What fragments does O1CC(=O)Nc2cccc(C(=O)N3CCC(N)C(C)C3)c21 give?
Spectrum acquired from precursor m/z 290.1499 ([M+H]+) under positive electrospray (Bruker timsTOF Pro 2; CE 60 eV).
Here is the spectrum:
77.039 0.07 <C6H5+>
78.035 0.21 <C5H4N+>
90.034 0.06 <C6H4N+>
92.050 0.20 <C6H6N+>
93.034 0.16 <C6H5O+>
105.034 0.25 <C7H5O+>
106.029 0.46 <C6H4NO+>
107.013 0.19
118.029 0.07 <C7H4NO+>
120.045 0.25 <C7H6NO+>
146.025 0.12 <C8H4NO2+>
148.040 1.00 <C8H6NO2+>
158.024 0.02 <C9H4NO2+>
176.036 0.30 <C9H6NO3+>
